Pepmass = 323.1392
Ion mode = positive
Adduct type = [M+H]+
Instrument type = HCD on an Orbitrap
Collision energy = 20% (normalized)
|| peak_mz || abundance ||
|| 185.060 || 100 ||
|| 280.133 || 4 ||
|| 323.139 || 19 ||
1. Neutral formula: C19H18N2O3
2. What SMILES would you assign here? c12ccccc1cc(C(=O)Nc1onc3c1CCCC3)c(OC)c2
